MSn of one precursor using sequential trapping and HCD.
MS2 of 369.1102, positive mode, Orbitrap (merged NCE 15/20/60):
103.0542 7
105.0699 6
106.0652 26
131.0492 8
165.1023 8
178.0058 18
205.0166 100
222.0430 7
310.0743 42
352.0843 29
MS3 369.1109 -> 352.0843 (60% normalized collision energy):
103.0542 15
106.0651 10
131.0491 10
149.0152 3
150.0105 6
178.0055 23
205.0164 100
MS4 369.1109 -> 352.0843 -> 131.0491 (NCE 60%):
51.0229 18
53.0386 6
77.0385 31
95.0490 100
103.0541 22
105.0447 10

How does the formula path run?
C19H18ClN4O2+ -(H3N)-> C19H15ClN3O2+ -(C10H8ClN3O)-> C9H7O+
- Anyone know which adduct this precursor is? [M+H]+
- Elemental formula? C19H17ClN4O2
- Deduced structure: NC(=O)CC(NC(=O)c1cn[nH]c1-c1ccccc1Cl)c1ccccc1
